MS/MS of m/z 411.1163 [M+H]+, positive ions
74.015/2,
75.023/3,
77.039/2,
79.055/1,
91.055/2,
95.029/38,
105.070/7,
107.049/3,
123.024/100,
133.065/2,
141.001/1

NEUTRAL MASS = 410.1100
FORMULA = C22H19FN2O3S
PRECURSOR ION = C22H20FN2O3S+
FRAGMENTS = 123.024 C7H4FO+; 105.070 C8H9+; 95.029 C6H4F+
GROUPS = amide; benzene ring; thiophene; aryl fluoride
SMILES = C(=O)(Nc1cc(C)c(C(=O)N2CCOc3ccccc3C2)s1)c1cccc(F)c1
NAME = 3-fluoro-N-[4-methyl-5-(2,3,4,5-tetrahydro-1,4-benzoxazepine-4-carbonyl)thiophen-2-yl]benzamide
INSTRUMENT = Bruker timsTOF Pro 2
COLLISION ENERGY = 60 eV
CCS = 200.6
